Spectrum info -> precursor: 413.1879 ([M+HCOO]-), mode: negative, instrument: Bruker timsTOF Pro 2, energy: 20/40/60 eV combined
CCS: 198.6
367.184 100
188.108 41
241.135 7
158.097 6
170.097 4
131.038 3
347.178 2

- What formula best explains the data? C22H25FN2O2
- Assigned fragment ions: 367.184 C22H24FN2O2-; 241.135 C15H17N2O-; 188.108 C12H14NO-; 170.097 C12H12N-; 158.097 C11H12N-
- SMILES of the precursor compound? CC(C(=O)NCc1ccccc1F)N1CC2(CCOCC2)c2ccccc21
- Substance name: 2-{1,2-dihydrospiro[indole-3,4'-oxan]-1-yl}-N-[(2-fluorophenyl)methyl]propanamide
